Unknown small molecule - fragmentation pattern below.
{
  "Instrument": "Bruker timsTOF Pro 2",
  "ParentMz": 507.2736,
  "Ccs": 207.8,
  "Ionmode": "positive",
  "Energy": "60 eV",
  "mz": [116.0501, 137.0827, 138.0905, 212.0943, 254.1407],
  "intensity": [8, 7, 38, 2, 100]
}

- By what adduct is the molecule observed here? [2M+H]+
- Annotation, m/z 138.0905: C6H10N4+
- Candidate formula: C14H15N5
- Contained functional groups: nitrile, benzene ring
- Putative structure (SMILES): N#Cc1cccc(CNc2nnc3n2CCCC3)c1
- Proper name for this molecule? 3-[({5H,6H,7H,8H-[1,2,4]triazolo[4,3-a]pyridin-3-yl}amino)methyl]benzonitrile
